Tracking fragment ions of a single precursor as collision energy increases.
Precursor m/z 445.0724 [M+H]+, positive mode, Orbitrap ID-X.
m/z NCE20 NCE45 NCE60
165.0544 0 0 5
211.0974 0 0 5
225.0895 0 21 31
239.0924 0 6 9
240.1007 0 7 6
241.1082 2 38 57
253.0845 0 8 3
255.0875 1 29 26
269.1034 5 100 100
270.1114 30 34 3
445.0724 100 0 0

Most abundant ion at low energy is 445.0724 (C20H18ClN4O4S+); at high energy it is 269.1034 (C14H13N4O2+).
- Which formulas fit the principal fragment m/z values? 269.1034 C14H13N4O2+; 255.0875 C13H11N4O2+; 241.1082 C13H13N4O+
- Suggest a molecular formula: C20H17ClN4O4S
- Top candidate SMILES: COc1ccc2nc(-c3ccc(OC)c(NS(=O)(=O)c4ccccc4Cl)c3)cn2n1
